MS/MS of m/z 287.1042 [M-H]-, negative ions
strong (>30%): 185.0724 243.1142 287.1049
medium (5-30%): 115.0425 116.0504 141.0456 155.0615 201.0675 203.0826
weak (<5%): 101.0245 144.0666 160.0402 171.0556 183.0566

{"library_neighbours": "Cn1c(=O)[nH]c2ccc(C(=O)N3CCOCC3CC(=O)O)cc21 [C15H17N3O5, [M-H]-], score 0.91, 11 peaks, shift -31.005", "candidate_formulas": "C8H22ClN4O3P (-1.1 ppm), C15H16N2O4 (+1.6 ppm), C9H22Cl2N4O2 (-1.8 ppm), C13H21O5P (-4.1 ppm); 38 CHNOPSFCl formulas within 10 ppm", "formula": "C15H16N2O4", "precursor_ion": "C15H15N2O4-", "fragments": "243.1142 C14H15N2O2-; 185.0724 C11H9N2O-; 155.0615 C10H7N2-; 141.0456 C9H5N2-; 116.0504 C8H6N-", "groups": "carboxylic acid; amide; benzene ring; indole; morpholine", "smiles": "O=C(O)CC1COCCN1C(=O)c1cccc2[nH]ccc12", "instrument": "Bruker timsTOF Pro 2", "collision_energy": "stepped 20/40/60 eV", "ccs": "163.8"}
